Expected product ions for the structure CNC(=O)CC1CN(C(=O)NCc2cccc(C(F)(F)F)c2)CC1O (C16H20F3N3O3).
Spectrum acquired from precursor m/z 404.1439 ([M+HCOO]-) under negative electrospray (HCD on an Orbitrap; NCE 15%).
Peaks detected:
44.9981 100
157.0983 41 C7H13N2O2-
203.1037 14
358.1378 93 C16H19F3N3O3-
404.1434 9
